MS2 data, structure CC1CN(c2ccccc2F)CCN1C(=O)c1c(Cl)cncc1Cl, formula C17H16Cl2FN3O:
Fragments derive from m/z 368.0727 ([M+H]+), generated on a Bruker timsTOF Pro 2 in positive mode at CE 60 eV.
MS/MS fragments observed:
83.9770:6 109.9798:33 110.0474:4 118.0655:3 118.9456:29 124.0564:8 136.0563:6 137.0642:3 138.0720:16 145.9565:82 152.0877:6 173.9515:100
